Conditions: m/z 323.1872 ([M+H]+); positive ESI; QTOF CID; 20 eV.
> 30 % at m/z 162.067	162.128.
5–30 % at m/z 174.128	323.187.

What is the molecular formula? C19H22N4O
What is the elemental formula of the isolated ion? C19H23N4O+
Annotate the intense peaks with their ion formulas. 174.128 C12H16N+; 162.128 C11H16N+; 162.067 C8H8N3O+
Propose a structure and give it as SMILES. COc1ccc2nc(CN3CCC(c4cccc(C)c4)C3)[nH]c2n1
